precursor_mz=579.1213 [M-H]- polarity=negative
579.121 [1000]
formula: C32H24N2O7S
instrument: Orbitrap ID-X
collision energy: NCE 20
